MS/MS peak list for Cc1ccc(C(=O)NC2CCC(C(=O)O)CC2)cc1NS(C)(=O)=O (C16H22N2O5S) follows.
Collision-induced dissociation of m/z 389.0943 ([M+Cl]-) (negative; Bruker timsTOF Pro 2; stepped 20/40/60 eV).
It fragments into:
74.0043 2
82.9957 8
97.0031 4
107.9907 32
126.0008 64
149.0692 3
175.0521 12
204.0758 3
213.0335 100 C8H9N2O3S-
213.0687 6
230.0572 8
257.0375 5
257.0477 4
314.0634 13
357.0667 14
